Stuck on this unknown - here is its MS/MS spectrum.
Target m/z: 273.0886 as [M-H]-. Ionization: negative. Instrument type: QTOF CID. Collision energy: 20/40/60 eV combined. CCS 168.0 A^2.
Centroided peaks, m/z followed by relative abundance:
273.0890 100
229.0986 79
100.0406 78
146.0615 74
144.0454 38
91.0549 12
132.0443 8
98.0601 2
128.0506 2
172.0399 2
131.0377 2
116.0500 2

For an [M-H]- ion, the uncharged species has mass 273.0886 + 1.0073 = 274.0959 Da.
10 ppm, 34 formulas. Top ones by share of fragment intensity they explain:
C6H16ClFN6O3 +0.8 ppm, 82%
C14H14N2O4 +1.9 ppm, 91%
C9H15ClN6O2 +5.0 ppm, 56%
C8H15N6O3P +5.7 ppm, 56%
C7H19FN4O2S2 +9.2 ppm, 56%
Result: C14H14N2O4 explains the most MS/MS signal at +1.9 ppm, RDBE 9.
Fragment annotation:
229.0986 C13H13N2O2-, loss of carbon dioxide (CO2)
146.0615 C9H8NO-, loss of C5H5NO3
144.0454 C9H6NO-, loss of C5H7NO3
132.0443 C8H6NO-, loss of C6H7NO3
100.0406 C4H6NO2-, loss of C10H7NO2
91.0549 C7H7-, loss of C7H6N2O4
Annotated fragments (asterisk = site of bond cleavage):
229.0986 *C1(NC(=O)CN2Cc3ccccc3C2=O)CC1
146.0615 *CN1Cc2ccccc2C1=O
144.0454 *CN1Cc2ccccc2C1=O
132.0443 *N1Cc2ccccc2C1=O
Pretty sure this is 1-[2-(1-oxo-2,3-dihydro-1H-isoindol-2-yl)acetamido]cyclopropane-1-carboxylic acid, C14H14N2O4, SMILES O=C(CN1Cc2ccccc2C1=O)NC1(C(=O)O)CC1.
